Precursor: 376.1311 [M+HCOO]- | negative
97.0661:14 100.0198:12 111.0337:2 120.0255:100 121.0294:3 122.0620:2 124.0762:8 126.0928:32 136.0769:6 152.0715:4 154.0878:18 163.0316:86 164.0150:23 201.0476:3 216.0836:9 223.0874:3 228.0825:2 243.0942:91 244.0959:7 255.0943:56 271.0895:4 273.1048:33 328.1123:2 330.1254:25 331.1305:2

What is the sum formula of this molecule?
C17H18FN3O3
What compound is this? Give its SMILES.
CNC(=O)C12CCOCC1CN(C(=O)c1ccc(F)c(C#N)c1)C2
Which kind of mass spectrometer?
Bruker timsTOF Pro 2
Collision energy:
40 eV
CCS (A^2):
184.6
